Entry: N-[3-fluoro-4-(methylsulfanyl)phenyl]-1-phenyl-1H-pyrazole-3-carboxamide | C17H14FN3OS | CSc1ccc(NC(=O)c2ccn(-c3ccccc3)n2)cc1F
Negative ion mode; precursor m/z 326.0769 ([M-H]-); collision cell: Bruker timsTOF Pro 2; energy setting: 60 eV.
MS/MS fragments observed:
>30%: m/z 92.0506, 119.9914, 139.9976, 143.0617, 167.9925
5-30%: m/z 116.0508
<5%: m/z 183.0112, 197.0289
